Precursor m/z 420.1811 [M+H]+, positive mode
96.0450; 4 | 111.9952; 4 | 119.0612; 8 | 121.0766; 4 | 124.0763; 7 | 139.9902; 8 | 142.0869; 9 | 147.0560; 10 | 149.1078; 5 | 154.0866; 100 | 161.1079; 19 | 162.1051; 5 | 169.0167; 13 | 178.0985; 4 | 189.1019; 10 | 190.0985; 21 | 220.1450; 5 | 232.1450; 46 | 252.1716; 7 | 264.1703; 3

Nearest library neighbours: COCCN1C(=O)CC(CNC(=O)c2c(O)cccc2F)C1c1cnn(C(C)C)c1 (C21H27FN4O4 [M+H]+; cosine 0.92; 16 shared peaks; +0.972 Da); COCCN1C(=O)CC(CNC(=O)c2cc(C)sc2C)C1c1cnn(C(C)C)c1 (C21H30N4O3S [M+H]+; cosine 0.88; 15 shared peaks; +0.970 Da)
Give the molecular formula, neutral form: C20H26ClN5O3
What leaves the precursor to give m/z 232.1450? C7H9ClN2O2
Index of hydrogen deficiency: 10
Connectivity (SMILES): COCCN1C(=O)CC(CNC(=O)c2cc(Cl)ccn2)C1c1cnn(C(C)C)c1
MS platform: Bruker timsTOF Pro 2
Collision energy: 40 eV
